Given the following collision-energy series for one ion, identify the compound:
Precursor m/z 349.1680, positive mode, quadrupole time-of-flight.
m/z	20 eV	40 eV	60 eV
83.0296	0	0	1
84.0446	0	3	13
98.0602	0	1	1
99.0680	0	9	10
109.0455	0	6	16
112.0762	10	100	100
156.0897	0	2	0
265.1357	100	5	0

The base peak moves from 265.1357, C14H18FN2O2+, at the lowest energy to 112.0762, C6H10NO+, at the highest.
Ion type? [M+H]+
Determine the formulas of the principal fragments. 265.1357 C14H18FN2O2+, 112.0762 C6H10NO+, 109.0455 C7H6F+, 84.0446 C4H6NO+
What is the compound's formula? C17H21FN4O3
Connectivity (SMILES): Cc1noc(C2C(C)OCCN2CC(=O)NCc2ccc(F)cc2)n1
